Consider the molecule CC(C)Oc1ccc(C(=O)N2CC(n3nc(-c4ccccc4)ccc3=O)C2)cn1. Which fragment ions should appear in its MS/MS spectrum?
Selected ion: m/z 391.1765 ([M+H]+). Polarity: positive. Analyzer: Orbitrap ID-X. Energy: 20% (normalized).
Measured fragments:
<mz_values>173.071 177.066 211.087 219.113 228.113 229.097 349.130 391.176</mz_values>
<intensity_values>63 282 54 35 77 247 1000 181</intensity_values>
